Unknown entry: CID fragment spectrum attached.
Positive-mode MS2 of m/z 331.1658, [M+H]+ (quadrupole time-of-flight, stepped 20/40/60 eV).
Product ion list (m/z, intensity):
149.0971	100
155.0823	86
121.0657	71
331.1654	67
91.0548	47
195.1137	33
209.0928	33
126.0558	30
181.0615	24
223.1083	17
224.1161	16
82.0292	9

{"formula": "C18H22N2O4", "smiles": "CCC(Oc1cccc(C)c1)C(=O)N1CC(c2cc(CO)on2)C1", "name": "1-{3-[5-(hydroxymethyl)-1,2-oxazol-3-yl]azetidin-1-yl}-2-(3-methylphenoxy)butan-1-one"}
